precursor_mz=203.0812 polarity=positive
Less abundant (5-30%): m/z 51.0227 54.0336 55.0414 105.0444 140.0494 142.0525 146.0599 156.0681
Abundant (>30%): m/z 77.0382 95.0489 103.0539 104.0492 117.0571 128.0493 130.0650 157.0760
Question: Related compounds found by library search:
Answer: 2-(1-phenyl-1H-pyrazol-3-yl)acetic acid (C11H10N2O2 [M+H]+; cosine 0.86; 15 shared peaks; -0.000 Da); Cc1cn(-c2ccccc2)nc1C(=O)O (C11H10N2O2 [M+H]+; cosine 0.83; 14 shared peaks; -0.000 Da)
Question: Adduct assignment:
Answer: [M+H]+
Question: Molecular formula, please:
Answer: C11H10N2O2
Question: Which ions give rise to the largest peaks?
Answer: 157.0760 C10H9N2+, 128.0493 C9H6N+, 77.0382 C6H5+
Question: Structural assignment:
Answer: C(C(=O)O)c1cnn(-c2ccccc2)c1
Question: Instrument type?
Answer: Orbitrap ID-X
Question: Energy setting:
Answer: NCE 60%
